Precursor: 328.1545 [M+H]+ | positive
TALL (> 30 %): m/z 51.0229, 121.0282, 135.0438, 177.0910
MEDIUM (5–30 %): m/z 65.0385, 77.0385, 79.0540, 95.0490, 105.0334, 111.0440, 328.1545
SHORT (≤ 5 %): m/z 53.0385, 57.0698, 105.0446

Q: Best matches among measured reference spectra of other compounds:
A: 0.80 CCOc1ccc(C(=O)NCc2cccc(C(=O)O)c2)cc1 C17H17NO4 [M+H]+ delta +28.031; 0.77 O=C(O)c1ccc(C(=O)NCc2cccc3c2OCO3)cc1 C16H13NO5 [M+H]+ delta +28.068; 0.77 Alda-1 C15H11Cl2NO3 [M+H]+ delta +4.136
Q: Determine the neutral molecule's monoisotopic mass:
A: 327.1471
Q: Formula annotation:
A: C19H21NO4
Q: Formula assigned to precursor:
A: C19H22NO4+
Q: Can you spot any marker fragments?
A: 135.0438 = methylenedioxybenzyl or methoxybenzoyl; 105.0334 = benzoyl; 77.0385 = phenyl; 57.0698 = butyl cation
Q: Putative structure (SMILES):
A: CCCCOc1ccc(C(=O)NCc2ccc3c(c2)OCO3)cc1
Q: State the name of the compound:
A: N-(1,3-benzodioxol-5-ylmethyl)-4-butoxybenzamide
Q: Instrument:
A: Orbitrap ID-X, MSn scans merged into one pseudo-MS2
Q: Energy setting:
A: merged NCE 15/20/30/40/60
